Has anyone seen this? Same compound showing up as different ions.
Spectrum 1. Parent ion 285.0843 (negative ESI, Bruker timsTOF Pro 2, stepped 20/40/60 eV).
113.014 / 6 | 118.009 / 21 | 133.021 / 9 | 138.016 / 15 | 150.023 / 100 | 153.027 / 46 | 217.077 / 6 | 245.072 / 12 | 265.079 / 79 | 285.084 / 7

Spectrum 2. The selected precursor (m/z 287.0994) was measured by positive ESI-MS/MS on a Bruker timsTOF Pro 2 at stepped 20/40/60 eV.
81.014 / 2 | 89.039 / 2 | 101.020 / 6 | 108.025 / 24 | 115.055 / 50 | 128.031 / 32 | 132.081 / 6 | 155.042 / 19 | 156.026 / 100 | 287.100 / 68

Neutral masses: 286.0916 from 285.0843 as [M-H]-, 286.0921 from 287.0994 as [M+H]+.
- Neutral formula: C16H12F2N2O
- Assign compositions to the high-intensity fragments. from the [M-H]- precursor, 265.079 C16H10FN2O-, 245.072 C16H9N2O-, 153.027 C7H3F2N2-, 138.016 C7H2F2N-, 118.009 C7HFN-
- Can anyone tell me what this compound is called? 3,5-difluoro-4-{[(1R,2S)-2-hydroxy-2,3-dihydro-1H-inden-1-yl]amino}benzonitrile
- Annotated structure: N#Cc1cc(F)c(NC2c3ccccc3CC2O)c(F)c1
